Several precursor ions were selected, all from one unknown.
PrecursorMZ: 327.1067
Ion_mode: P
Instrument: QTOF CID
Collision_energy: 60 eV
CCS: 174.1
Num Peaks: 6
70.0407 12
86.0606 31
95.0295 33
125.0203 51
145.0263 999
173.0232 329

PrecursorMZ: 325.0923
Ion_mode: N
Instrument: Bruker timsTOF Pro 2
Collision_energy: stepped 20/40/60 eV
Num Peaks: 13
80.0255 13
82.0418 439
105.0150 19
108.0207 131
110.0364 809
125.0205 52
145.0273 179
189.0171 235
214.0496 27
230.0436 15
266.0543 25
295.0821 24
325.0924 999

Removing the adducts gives 326.0994 from 327.1067 as [M+H]+, 326.0996 from 325.0923 as [M-H]-.
formula	C14H13F3N4O2
fragments	from the [M+H]+ precursor, 145.0263 C7H4F3+, 125.0203 C7H3F2+, 95.0295 C6H4F+, 86.0606 C4H8NO+
smiles	O=C(c1ccc(C(F)F)c(F)c1)N1CCOCC1c1nc[nH]n1
